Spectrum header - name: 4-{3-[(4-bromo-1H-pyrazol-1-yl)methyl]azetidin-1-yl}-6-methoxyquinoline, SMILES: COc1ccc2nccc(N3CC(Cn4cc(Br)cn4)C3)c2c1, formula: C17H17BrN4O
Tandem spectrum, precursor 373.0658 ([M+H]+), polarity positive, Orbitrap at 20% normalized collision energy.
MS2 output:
mz         Height     Annotation
373.0653   100        C17H18BrN4O+
227.1179   11         C14H15N2O+
198.9865   3          C7H8BrN2+
187.0866   2          C11H11N2O+
